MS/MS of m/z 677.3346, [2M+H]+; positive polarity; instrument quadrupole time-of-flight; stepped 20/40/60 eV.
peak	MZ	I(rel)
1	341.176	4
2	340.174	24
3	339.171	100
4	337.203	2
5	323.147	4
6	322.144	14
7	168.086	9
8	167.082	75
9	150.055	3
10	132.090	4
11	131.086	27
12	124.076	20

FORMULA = C20H22N2O3
GROUPS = amide, methoxy, benzene ring
SMILES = COc1ccc(C(N)=O)cc1NC(=O)CC1CCCc2ccccc21
NAME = 4-methoxy-3-[2-(1,2,3,4-tetrahydronaphthalen-1-yl)acetamido]benzamide
